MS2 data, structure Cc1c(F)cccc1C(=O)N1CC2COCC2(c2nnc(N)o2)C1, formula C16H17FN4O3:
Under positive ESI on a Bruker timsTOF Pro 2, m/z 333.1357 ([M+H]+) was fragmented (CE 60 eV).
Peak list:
83.030 16
109.046 100
137.041 22
